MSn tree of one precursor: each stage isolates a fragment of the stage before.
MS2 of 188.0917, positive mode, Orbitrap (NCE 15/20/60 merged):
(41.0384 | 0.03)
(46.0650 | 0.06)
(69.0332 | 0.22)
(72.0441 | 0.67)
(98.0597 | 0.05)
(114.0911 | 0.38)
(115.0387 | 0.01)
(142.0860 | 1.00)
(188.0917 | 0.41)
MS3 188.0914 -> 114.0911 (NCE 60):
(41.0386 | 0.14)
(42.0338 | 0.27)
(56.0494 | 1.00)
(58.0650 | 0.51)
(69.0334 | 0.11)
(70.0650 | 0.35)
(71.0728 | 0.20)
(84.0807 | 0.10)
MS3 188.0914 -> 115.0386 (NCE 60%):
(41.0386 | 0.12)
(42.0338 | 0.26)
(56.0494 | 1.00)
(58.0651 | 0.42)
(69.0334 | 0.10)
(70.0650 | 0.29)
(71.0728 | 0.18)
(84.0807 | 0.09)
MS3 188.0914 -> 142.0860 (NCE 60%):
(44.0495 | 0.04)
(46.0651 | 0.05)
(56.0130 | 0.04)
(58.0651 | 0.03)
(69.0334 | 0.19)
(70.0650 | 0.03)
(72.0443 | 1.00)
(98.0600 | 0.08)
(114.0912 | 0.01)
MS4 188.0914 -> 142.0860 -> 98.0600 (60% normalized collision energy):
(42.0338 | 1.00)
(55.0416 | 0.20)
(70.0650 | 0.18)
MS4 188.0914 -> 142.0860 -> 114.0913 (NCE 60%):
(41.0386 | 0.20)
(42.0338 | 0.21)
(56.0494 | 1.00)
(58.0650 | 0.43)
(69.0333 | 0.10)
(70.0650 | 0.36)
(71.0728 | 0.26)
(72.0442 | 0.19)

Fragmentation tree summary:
C8H14NO4+ -(C2H2O3)-> C6H12NO+
C8H14NO4+ -(C3H7NO)-> C5H7O3+
C8H14NO4+ -(CH2O2)-> C7H12NO2+ -(C2H4O)-> C5H8NO+
C8H14NO4+ -(CH2O2)-> C7H12NO2+ -(CO)-> C6H12NO+
Adduct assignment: [M+H]+. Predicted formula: C8H13NO4. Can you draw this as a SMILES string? CN(C)C(=O)C1CCC(C(=O)O)O1.
